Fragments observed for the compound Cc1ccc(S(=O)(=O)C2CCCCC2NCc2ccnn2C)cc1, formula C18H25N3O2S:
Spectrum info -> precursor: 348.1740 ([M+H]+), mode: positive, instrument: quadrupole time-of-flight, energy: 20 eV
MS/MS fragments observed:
ions = [(95.0607,1.00,"C5H7N2+"),(348.1746,0.91,"C18H26N3O2S+"),(252.1060,0.23,"C13H18NO2S+"),(266.1217,0.12,"C14H20NO2S+"),(96.0810,0.06,"C6H10N+")]
